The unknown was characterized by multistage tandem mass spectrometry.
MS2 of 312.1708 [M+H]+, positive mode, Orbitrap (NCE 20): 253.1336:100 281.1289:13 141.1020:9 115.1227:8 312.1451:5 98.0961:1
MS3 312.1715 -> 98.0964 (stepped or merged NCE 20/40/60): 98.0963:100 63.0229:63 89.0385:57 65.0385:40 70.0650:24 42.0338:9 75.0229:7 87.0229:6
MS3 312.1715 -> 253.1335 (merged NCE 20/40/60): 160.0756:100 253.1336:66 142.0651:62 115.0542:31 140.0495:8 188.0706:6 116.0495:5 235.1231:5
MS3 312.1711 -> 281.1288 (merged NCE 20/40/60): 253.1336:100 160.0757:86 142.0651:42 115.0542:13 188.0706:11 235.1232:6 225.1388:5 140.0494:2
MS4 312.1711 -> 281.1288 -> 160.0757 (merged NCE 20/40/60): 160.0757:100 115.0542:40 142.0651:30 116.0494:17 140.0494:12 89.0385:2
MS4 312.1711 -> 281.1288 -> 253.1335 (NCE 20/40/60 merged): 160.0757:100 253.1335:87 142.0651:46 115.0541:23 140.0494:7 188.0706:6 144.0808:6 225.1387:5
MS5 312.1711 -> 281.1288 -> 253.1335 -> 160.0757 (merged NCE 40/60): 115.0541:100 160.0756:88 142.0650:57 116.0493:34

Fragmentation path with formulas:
C18H22N3O2+ -(C12H10N2O2)-> C6H12N+
C18H22N3O2+ -(C2H5NO)-> C16H17N2O+
C18H22N3O2+ -(CH5N)-> C17H17N2O2+ -(CO)-> C16H17N2O+
Chemical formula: C18H21N3O2. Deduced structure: CNC(=O)C1(NC(=O)c2cc(C)c3ccccc3n2)CCCC1.
